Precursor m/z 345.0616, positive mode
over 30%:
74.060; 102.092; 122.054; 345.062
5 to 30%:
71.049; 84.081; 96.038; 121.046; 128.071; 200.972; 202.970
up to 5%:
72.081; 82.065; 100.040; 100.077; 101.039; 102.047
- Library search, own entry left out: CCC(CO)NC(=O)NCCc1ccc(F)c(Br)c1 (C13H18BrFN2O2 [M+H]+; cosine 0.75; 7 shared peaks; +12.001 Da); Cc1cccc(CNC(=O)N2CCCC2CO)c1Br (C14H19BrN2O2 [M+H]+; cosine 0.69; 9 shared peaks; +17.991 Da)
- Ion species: [M+H]+
- Formula: C14H18BrFN2O2
- Which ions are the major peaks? 122.054 C8H7F+; 102.092 C5H12NO+; 74.060 C3H8NO+
- Compound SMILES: CN(C(=O)NCCc1ccc(F)c(Br)c1)C1CCOC1
- Can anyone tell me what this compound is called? 1-[2-(3-bromo-4-fluorophenyl)ethyl]-3-methyl-3-(oxolan-3-yl)urea
- MS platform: Bruker timsTOF Pro 2
- Energy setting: 20/40/60 eV combined
- Collision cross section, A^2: 163.9
